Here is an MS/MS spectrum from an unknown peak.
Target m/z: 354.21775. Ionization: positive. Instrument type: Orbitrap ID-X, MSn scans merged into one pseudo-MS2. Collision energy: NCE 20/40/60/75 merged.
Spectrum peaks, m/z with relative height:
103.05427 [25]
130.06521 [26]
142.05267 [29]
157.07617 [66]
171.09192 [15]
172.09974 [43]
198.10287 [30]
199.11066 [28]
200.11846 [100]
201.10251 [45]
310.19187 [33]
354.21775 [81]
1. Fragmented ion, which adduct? [M+H]+
2. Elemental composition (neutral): C21H27N3O2
3. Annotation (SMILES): Cc1cc(N2CCOCC2)nc2ccc(NC(=O)C3CCCCC3)cc12
